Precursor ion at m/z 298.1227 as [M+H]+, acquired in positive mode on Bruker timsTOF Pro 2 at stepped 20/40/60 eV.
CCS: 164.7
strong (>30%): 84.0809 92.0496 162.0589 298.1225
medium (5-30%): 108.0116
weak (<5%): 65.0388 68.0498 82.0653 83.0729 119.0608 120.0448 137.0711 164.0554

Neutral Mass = 297.1147
Precursor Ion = C13H20N3O3S+
Fragments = 162.0589 C6H12NO2S+; 120.0448 C7H6NO+; 119.0608 C7H7N2+; 108.0116 C2H6NO2S+; 92.0496 C6H6N+; 84.0809 C5H10N+; 83.0729 C5H9N+; 65.0388 C5H5+
Diagnostic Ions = 84.0809 = tetrahydropyridinium (piperidine type)
Formula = C13H19N3O3S
Rdbe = 6
Groups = amide, sulfonamide, pyridine, piperidine
Smiles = Cc1cccc(C(=O)NC2CCCN(S(C)(=O)=O)C2)n1
Name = N-(1-methanesulfonylpiperidin-3-yl)-6-methylpyridine-2-carboxamide
